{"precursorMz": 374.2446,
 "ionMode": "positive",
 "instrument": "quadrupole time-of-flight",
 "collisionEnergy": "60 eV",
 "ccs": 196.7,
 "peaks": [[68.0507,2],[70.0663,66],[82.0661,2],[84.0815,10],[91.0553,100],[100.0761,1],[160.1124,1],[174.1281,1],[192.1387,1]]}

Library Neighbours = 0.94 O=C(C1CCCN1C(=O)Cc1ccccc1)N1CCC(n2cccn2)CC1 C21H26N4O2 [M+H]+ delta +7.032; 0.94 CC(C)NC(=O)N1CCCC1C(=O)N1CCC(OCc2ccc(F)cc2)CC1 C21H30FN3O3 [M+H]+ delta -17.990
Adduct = [M+H]+
Neutral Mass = 373.2365
Formula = C21H31N3O3
Precursor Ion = C21H32N3O3+
Smiles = CC(C)NC(=O)N1CCCC1C(=O)N1CCC(OCc2ccccc2)CC1
